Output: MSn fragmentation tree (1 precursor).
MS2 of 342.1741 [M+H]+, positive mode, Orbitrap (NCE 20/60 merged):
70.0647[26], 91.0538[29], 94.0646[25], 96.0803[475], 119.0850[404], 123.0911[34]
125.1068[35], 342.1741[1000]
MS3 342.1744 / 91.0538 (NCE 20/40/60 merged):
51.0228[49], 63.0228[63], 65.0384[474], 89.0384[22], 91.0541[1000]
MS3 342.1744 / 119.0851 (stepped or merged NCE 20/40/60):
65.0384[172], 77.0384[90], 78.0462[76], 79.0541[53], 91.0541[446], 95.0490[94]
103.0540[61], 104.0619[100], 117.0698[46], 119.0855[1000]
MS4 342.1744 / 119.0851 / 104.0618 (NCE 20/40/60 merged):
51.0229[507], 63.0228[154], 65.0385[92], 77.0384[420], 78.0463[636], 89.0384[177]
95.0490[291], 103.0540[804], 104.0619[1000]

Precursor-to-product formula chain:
C18H24N5S+, minus C11H17N5S gives C7H7+
C18H24N5S+, minus C9H13N5S gives C9H11+, minus CH3 gives C8H8+
1. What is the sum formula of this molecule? C18H23N5S
2. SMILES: Cc1ccc(Cc2nn3c(C4CCN(C)CC4)nnc3s2)cc1C
